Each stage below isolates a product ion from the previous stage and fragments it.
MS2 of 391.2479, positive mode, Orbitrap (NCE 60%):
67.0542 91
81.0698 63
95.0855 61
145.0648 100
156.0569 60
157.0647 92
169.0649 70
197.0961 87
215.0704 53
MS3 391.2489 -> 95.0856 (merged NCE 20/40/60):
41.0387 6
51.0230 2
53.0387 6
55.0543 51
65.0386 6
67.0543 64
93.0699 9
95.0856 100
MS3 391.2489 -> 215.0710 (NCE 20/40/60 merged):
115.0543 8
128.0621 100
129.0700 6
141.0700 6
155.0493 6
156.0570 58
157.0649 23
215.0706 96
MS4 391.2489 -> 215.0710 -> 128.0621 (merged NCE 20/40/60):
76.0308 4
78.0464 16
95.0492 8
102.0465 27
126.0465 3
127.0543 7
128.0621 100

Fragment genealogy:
C23H35O5+ -(C16H24O5)-> C7H11+
C23H35O5+ -(C10H24O2)-> C13H11O3+ -(C3H3O3)-> C10H8+
How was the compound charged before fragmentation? [M+H]+. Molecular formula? C23H34O5. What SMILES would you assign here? O=C(O)COc1cccc2c1CC1CC(O)C(CCC(O)CCCCC)C1C2. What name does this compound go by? Treprostinil.
